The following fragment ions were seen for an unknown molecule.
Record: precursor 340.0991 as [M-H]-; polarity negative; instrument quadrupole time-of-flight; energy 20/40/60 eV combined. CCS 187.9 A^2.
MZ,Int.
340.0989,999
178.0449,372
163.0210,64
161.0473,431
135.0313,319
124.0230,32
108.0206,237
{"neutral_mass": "341.1059", "precursor_ion": "C15H14N7OS-", "fragments": "178.0449 C8H8N3S-, 161.0473 C7H5N4O-, 135.0313 C5H3N4O-", "formula": "C15H15N7OS", "rdbe": "12", "groups": "aniline nitrogen, thiophene, pyrimidine", "name": "3-[1-({5,6-dimethylthieno[2,3-d]pyrimidin-4-yl}amino)ethyl]-7H,8H-[1,2,4]triazolo[4,3-a]pyrazin-8-one", "smiles": "Cc1sc2ncnc(NC(C)c3nnc4c(=O)[nH]ccn34)c2c1C"}
